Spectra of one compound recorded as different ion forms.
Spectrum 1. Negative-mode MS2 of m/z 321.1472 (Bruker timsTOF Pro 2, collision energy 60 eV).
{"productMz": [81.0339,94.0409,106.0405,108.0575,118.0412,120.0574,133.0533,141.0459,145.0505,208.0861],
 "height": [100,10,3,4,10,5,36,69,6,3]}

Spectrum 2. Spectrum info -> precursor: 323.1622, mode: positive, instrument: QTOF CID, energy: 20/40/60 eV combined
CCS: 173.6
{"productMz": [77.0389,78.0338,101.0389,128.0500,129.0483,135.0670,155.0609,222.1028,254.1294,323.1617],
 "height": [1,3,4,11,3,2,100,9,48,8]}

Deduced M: 322.1545 from 321.1472 as [M-H]-; 322.1549 from 323.1622 as [M+H]+.
Elemental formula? C17H18N6O. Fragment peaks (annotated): from the [M-H]- precursor, 141.0459 C9H5N2-, 133.0533 C6H5N4-, 118.0412 C6H4N3-, 94.0409 C4H4N3-, 81.0339 C5H5O-. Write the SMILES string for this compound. COC1CC(c2ncn[nH]2)N(Cc2cn3ccccc3c2C#N)C1.
